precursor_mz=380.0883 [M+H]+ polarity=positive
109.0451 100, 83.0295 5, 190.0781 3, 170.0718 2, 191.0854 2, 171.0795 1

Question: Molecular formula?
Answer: C17H15F2N3O3S
Question: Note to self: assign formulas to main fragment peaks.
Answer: 109.0451 C7H6F+, 83.0295 C5H4F+
Question: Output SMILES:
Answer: COc1cc(S(=O)(=O)Nc2ccnn2Cc2ccccc2F)ccc1F
Question: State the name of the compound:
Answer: 4-fluoro-N-{1-[(2-fluorophenyl)methyl]-1H-pyrazol-5-yl}-3-methoxybenzene-1-sulfonamide
Question: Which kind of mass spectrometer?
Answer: Bruker timsTOF Pro 2
Question: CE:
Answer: 40 eV
Question: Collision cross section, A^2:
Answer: 182.9
